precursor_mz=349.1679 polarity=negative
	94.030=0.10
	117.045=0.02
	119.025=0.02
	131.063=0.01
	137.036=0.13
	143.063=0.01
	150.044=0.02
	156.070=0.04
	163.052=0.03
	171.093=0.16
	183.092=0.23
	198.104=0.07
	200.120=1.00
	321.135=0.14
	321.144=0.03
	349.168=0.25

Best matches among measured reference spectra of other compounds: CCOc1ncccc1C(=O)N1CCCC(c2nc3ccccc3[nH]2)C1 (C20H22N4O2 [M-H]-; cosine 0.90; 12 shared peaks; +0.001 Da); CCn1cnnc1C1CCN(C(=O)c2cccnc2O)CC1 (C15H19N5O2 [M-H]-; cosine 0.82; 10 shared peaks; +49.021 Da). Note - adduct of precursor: [M-H]-. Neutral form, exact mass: 350.1743. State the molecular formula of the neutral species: C20H22N4O2. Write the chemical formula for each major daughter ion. 321.135 C18H17N4O2-, 200.120 C12H14N3-, 198.104 C12H12N3-, 183.092 C12H11N2-, 171.093 C11H11N2-, 156.070 C10H8N2-, 137.036 C6H5N2O2-, 94.030 C5H4NO-. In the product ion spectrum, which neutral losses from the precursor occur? C2H4 (ethylene) to 321.135. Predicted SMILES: CCOc1ncccc1C(=O)N1CCC(c2nc3ccccc3[nH]2)CC1. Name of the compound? 2-[1-(2-ethoxypyridine-3-carbonyl)piperidin-4-yl]-1H-1,3-benzodiazole. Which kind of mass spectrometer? Bruker timsTOF Pro 2. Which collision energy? 40 eV. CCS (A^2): 190.7.
